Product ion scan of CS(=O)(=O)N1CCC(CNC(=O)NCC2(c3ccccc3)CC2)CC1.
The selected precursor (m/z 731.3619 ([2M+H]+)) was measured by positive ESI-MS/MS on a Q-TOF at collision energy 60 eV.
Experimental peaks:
peak_list = [(103.055, 3, "C8H7+"), (106.066, 3, "C7H8N+"), (131.086, 19, "C10H11+"), (148.113, 98, "C10H14N+"), (176.074, 100, "C7H14NO2S+"), (193.100, 29, "C7H17N2O2S+"), (219.079, 20, "C8H15N2O3S+")]
Ion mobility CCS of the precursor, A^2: 263.4
